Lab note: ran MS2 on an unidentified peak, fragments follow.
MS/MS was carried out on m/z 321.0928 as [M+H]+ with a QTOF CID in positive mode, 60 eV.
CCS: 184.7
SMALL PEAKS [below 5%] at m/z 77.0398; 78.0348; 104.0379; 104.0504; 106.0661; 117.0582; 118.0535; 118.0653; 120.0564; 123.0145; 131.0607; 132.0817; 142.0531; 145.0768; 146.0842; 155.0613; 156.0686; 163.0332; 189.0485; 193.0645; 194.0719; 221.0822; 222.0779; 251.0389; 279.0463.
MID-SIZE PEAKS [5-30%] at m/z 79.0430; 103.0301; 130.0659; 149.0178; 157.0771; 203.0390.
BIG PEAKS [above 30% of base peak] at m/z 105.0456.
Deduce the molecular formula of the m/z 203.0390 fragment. C9H7N4S+. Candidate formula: C16H12N6S. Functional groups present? nitrile; pyridine. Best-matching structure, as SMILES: N#Cc1ccc(Sc2nnc(-c3ccncc3)n2C2CC2)nc1.
